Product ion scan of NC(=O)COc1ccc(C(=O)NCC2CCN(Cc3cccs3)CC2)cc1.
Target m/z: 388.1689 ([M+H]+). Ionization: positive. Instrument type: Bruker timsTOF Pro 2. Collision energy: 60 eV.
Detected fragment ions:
n,m/e,rel_int,Ion
1,97.011,100,C5H5S+
2,121.029,13,C7H5O2+
